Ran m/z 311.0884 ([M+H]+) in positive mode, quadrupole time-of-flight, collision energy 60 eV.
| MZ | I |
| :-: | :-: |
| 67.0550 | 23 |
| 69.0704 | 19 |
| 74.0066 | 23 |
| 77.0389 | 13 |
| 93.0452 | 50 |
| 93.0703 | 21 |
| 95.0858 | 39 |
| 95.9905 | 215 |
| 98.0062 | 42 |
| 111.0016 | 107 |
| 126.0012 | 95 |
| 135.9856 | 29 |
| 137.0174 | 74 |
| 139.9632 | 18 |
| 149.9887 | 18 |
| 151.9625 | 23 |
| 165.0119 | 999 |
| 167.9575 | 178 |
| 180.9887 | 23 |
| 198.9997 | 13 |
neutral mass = 310.0810
formula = C14H18N2O2S2
smiles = CC(Sc1nc2ccsc2c(=O)n1C)C1CCOCC1
